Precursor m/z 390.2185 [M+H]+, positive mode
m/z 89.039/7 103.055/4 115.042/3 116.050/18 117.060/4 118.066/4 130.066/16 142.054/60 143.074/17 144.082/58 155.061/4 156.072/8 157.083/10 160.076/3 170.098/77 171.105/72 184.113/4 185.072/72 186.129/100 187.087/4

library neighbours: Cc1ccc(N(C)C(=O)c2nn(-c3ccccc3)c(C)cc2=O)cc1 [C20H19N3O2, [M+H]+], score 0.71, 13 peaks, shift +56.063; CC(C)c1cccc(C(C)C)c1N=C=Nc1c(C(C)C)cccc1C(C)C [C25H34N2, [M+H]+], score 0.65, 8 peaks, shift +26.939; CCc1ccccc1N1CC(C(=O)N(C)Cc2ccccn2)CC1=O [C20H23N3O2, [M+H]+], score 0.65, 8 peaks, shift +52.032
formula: C24H27N3O2
precursor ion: C24H28N3O2+
fragments: 186.129 C13H16N+; 185.072 C11H9N2O+; 171.105 C12H13N+; 170.098 C12H12N+; 142.054 C9H6N2+
rdbe: 13
groups: amide; benzene ring
smiles: Cc1cc(=O)c(C(=O)Nc2c(C(C)C)cccc2C(C)C)nn1-c1ccccc1
instrument: Bruker timsTOF Pro 2
collision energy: 60 eV
ccs: 200.6
